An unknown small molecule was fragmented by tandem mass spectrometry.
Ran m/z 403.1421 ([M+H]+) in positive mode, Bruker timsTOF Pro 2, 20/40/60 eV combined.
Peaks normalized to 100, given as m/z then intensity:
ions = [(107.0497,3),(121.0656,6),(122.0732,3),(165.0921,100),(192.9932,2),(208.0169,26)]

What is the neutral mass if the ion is [M+H]+? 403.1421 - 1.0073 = 402.1348 Da.
168 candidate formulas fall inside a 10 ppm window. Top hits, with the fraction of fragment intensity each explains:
C21H23ClN2O4 +0.5 ppm, 100%
C16H20F2N4O6 -0.7 ppm, 100%
C20H23N2O5P +0.9 ppm, 100%
The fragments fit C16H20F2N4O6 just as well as C21H23ClN2O4, but the true formula is C21H23ClN2O4 (+0.5 ppm, RDBE 11).
Peak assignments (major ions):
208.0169 C10H7ClNO2+, loss of C11H17NO2
165.0921 C10H13O2+, loss of C11H11ClN2O2
121.0656 C8H9O+, loss of C13H15ClN2O3; methoxybenzyl
For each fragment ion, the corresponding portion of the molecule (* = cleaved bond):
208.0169 *C(=O)c1c[nH]c2cc(Cl)c(OC)cc12
165.0921 *Cc1cc(OC)c(OC)cc1C
The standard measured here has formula C21H23ClN2O4 and structure COc1cc2c(C(=O)N(C)Cc3cc(OC)c(OC)cc3C)c[nH]c2cc1Cl.
